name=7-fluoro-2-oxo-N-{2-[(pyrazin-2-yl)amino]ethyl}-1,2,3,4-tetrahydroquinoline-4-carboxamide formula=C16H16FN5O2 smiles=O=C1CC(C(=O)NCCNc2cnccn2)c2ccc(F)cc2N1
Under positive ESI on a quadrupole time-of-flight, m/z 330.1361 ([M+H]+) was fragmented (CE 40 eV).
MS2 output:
```text
m/z 72.045 (I=129)
m/z 95.061 (I=41)
m/z 96.056 (I=29)
m/z 122.072 (I=408)
m/z 139.098 (I=25)
m/z 146.040 (I=228)
m/z 149.082 (I=48)
m/z 163.067 (I=38)
m/z 164.051 (I=999)
m/z 235.089 (I=33)
```
CCS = 170.1
